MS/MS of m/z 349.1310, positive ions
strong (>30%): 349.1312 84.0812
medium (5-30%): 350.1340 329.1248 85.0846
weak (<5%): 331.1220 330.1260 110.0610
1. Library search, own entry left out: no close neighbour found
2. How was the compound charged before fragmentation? [M+H]+
3. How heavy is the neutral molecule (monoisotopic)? 348.1232
4. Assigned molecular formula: C14H19F3N4OS
5. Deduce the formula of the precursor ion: C14H20F3N4OS+
6. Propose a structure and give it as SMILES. O=C(CN1CCCC1)N1CCN(c2ncc(C(F)(F)F)s2)CC1
7. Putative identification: 2-(pyrrolidin-1-yl)-1-{4-[5-(trifluoromethyl)-1,3-thiazol-2-yl]piperazin-1-yl}ethan-1-one
8. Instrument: Bruker timsTOF Pro 2
9. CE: 20/40/60 eV combined
10. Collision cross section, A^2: 174.9
